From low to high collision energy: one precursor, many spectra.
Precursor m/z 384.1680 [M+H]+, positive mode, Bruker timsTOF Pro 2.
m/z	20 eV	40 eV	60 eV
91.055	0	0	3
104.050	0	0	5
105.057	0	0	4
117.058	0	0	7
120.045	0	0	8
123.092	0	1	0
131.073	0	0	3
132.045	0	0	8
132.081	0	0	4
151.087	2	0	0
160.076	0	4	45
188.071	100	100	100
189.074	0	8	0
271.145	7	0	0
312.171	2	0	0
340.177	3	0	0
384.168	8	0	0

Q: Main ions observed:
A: 188.071 C11H10NO2+; 160.076 C10H10NO+
Q: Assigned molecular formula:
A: C19H21N5O4
Q: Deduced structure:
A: O=C(O)c1cn(C2CCCN(C(=O)c3ccc(N4CCCC4=O)cc3)C2)nn1
